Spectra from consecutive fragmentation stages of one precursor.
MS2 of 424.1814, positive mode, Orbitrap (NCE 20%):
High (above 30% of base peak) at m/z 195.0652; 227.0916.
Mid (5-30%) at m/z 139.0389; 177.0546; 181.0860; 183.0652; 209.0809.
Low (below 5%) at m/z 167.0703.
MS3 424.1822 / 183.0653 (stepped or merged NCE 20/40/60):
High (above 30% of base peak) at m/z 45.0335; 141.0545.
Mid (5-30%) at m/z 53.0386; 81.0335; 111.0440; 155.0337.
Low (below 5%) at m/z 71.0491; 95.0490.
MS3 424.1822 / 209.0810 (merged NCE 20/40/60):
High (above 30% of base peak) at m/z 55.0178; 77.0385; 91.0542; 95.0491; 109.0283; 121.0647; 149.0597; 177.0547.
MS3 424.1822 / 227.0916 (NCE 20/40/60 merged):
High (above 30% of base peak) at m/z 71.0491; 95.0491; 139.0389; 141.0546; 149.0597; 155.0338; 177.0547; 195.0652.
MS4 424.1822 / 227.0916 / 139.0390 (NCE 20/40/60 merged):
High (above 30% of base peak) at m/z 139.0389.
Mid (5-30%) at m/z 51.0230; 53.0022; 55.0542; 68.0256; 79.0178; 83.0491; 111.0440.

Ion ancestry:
C17H30NO11+, minus C8H19NO7 gives C9H11O4+
C17H30NO11+, minus C6H17NO7 gives C11H13O4+
C17H30NO11+, minus C6H15NO6 gives C11H15O5+, minus C4H8O2 gives C7H7O3+
Name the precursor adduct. [M+NH4]+
Which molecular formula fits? C17H26O11
Report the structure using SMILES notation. COC(=O)C1=COC(OC2OC(CO)C(O)C(O)C2O)C2C(C)OC(O)CC12
Name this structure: Morroniside
What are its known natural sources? Lonicera tatarica, Lonicera japonica, Cornus officinalis and 5 more
